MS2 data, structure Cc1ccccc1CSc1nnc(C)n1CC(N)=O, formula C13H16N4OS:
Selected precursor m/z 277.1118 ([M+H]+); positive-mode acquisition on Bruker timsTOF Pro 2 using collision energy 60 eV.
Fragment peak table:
ms2 = [(77.039, 0.64, "C6H5+"), (79.055, 0.43, "C6H7+"), (103.055, 0.38, "C8H7+"), (105.070, 1.00, "C8H9+")]
